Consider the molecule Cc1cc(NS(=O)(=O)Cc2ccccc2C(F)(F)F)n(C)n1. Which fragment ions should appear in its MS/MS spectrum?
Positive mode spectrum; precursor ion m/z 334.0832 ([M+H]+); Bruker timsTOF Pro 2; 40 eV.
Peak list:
83.0604 (5) C4H7N2+
109.0452 (10) C7H6F+
110.0717 (100) C5H8N3+
111.0791 (25)
158.0390 (9)
159.0424 (97) C8H6F3+
230.1097 (4)
270.1219 (7)
Collision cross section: 165.5
